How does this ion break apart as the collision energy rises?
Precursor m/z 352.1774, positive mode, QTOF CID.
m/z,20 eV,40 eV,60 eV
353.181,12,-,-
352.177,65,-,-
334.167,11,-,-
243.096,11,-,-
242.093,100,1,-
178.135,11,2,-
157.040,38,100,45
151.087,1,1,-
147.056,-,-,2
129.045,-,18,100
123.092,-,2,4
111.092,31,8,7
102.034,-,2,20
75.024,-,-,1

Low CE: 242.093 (C13H12N3O2+) most intense. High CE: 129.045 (C8H5N2+) most intense.
Question: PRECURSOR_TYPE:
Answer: [M+H]+
Question: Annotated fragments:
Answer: 334.167 C19H20N5O+; 242.093 C13H12N3O2+; 178.135 C10H16N3+; 157.040 C9H5N2O+; 129.045 C8H5N2+; 111.092 C6H11N2+; 102.034 C7H4N+
Question: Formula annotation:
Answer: C19H21N5O2
Question: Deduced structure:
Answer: Cc1nn(C)c(C)c1C1OCCC1NC(=O)c1ccc2nccnc2c1
Question: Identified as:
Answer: N-[(2R,3S)-2-(1,3,5-trimethyl-1H-pyrazol-4-yl)oxolan-3-yl]quinoxaline-6-carboxamide
